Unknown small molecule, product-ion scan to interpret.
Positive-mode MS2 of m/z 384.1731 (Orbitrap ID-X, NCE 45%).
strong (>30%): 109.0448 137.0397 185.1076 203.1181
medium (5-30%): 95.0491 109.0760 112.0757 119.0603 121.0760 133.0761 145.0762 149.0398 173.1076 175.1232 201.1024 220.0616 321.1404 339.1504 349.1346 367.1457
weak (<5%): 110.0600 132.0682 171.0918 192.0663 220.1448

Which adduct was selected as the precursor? [M+H]+. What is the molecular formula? C21H22FN3O3. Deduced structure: NC(=O)C1CCN(c2ccccc2NC(=O)C2Cc3cc(F)ccc3O2)CC1.
